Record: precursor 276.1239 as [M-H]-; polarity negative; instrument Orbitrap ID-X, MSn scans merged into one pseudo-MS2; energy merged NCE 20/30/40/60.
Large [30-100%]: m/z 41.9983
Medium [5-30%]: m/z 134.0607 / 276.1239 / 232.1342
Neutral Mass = 277.1314
Precursor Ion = C15H18NO4-
Fragments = 232.1342 C14H18NO2-, 134.0607 C8H8NO-, 41.9983 CNO-
Neutral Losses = CO2 (carbon dioxide) to 232.1342
Diagnostic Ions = 41.9983 = cyanate
Formula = C15H19NO4
Rdbe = 7
Groups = carboxylic acid, amide, benzene ring
Smiles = Cc1ccc(C(=O)NC2(CC(=O)O)CCOCC2)cc1
